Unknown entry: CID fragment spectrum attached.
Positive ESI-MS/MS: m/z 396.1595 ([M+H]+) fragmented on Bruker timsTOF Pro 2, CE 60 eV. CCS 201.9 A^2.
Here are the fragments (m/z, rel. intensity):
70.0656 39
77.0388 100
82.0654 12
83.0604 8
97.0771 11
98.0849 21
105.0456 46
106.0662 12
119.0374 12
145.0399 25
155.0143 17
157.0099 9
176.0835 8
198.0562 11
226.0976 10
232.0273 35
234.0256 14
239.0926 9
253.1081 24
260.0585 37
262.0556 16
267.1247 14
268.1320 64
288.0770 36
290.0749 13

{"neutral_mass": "395.1513", "precursor_ion": "C21H23ClN5O+", "fragments": "260.0585 C13H11ClN3O+, 77.0388 C6H5+, 70.0656 C4H8N+", "diagnostic_ions": "77.0388 = phenyl", "formula": "C21H22ClN5O", "rdbe": "13", "groups": "tertiary amine, aniline nitrogen, benzene ring, pyridine, piperazine, aryl chloride", "smiles": "O=c1c(Cl)c(N2CCN(CCc3ccccn3)CC2)cnn1-c1ccccc1"}
